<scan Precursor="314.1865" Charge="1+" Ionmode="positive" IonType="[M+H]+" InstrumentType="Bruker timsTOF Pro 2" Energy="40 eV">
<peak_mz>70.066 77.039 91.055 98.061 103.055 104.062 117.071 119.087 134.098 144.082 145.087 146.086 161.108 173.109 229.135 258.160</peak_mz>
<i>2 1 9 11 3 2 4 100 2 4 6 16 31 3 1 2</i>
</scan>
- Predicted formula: C18H23N3O2
- Top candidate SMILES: Cc1ccc(C)c(Cc2noc(C3CCN(C(=O)CC)C3)n2)c1
